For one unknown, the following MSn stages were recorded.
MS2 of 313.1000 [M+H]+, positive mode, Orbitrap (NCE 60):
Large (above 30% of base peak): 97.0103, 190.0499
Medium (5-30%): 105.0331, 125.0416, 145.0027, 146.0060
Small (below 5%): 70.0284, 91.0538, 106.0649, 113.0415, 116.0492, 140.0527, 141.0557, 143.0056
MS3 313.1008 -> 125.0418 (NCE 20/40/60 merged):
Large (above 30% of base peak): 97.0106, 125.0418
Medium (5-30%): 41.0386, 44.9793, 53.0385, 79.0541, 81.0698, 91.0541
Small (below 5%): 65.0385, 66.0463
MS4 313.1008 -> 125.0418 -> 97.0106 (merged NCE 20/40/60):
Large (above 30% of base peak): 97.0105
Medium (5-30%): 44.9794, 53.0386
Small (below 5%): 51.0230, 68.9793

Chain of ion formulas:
C17H17N2O2S+ -(C10H8N2O2)-> C7H9S+ -(C2H4)-> C5H5S+
1. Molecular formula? C17H16N2O2S
2. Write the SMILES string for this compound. c1cccc(-c2cc(C(=O)NC(C)Cc3cccs3)no2)c1
